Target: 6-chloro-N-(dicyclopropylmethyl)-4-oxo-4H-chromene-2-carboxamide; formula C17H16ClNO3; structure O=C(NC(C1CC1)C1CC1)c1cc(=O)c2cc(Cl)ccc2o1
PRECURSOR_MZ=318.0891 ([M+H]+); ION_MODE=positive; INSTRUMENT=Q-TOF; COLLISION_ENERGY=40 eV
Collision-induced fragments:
93.070:3[C7H9+] 95.086:8[C7H11+] 111.000:6 123.000:28 125.016:15[C7H6Cl+]
138.995:9 150.995:8[C8H4ClO+] 154.990:5 165.011:4[C9H6ClO+] 178.990:8[C9H4ClO2+]
179.998:25[C9H5ClO2+] 181.006:100[C9H6ClO2+] 196.017:4[C9H7ClNO2+] 206.985:8[C10H4ClO3+] 208.018:4[C10H7ClNO2+]
224.012:82[C10H7ClNO3+]
Ion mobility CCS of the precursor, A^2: 179.3
